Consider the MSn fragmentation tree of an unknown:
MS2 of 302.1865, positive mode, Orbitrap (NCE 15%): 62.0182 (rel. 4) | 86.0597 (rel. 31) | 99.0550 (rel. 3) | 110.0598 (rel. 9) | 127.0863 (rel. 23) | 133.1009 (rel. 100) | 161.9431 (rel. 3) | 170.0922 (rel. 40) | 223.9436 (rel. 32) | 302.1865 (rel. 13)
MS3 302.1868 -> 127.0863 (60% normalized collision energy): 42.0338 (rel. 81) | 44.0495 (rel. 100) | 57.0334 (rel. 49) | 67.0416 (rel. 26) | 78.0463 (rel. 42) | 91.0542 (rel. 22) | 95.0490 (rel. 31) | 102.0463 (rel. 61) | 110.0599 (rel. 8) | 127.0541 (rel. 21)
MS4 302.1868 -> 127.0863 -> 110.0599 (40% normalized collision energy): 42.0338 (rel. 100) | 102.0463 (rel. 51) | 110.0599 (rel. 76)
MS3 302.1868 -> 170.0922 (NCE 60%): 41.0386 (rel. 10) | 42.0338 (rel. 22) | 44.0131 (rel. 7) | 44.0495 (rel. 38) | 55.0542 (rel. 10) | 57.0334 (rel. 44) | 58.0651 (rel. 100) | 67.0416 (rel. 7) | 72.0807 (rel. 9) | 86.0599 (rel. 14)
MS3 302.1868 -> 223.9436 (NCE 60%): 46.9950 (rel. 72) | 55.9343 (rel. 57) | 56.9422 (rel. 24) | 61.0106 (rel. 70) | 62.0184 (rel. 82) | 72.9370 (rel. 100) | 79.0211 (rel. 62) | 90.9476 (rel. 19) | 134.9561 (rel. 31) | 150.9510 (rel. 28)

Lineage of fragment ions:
C17H24N3O2+ -(C11H13NO)-> C6H11N2O+ -(H3N)-> C6H8NO+
C17H24N3O2+ -(C10H12)-> C7H12N3O2+
Q: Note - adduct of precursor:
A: [M+H]+
Q: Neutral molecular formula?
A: C17H23N3O2
Q: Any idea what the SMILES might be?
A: CCc1onc(C)c1NC(=O)NC(C)c1cc(C)cc(C)c1
